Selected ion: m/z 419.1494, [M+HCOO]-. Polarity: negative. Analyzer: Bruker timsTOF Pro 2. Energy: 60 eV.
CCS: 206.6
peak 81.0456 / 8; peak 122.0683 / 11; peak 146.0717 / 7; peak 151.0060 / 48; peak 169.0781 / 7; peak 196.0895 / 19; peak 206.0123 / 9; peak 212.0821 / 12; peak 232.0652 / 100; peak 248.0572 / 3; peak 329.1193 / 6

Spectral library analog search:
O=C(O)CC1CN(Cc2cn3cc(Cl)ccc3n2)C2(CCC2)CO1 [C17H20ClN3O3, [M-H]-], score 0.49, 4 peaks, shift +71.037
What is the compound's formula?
C19H23ClN4O2
Which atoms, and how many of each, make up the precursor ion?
C20H24ClN4O4-
Major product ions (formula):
329.1193 C17H18ClN4O-; 232.0652 C12H11ClN3-; 212.0821 C12H10N3O-; 196.0895 C11H15ClN-; 151.0060 C7H4ClN2-
Structural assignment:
Cc1cc(C)nc(Nc2ccc(Cl)c(C(=O)NCCC3CC(O)C3)c2)n1
